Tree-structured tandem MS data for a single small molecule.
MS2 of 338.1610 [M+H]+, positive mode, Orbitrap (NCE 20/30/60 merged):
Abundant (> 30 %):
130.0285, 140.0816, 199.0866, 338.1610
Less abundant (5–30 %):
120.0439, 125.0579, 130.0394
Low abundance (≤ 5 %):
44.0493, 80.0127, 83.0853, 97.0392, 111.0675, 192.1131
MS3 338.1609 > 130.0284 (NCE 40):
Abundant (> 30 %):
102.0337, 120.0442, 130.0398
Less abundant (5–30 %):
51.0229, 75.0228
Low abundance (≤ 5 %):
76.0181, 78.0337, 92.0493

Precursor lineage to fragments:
C18H20N5O2+ -(C10H16N4O)-> C8H4NO+
FORMULA	C18H19N5O2
SMILES	CN(C)c1ccc(OC2CCN(C(=O)c3cccc(C#N)c3)C2)nn1
